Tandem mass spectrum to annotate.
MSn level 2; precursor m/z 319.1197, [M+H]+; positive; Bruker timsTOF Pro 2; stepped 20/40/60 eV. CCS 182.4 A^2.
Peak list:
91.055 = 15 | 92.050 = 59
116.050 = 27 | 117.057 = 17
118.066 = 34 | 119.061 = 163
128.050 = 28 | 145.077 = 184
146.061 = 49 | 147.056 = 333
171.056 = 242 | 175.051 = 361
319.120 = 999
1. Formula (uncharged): C18H14N4O2
2. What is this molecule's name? 3-methyl-2-oxo-N-(quinolin-3-yl)-2,3-dihydro-1H-1,3-benzodiazole-5-carboxamide
3. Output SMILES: Cn1c(=O)[nH]c2ccc(C(=O)Nc3cnc4ccccc4c3)cc21
